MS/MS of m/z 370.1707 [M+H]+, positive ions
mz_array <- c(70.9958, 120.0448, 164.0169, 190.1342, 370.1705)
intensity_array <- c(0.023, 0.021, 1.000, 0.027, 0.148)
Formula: C19H23N5OS
Precursor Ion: C19H24N5OS+
Fragments: 164.0169 C8H6NOS+
Groups: secondary amine; piperidine; furan; thiazole; pyrimidine
Smiles: CCc1cc(N2CCCC(NCc3cnc(-c4ccco4)s3)C2)ncn1
Instrument: Bruker timsTOF Pro 2
Collision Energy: stepped 20/40/60 eV
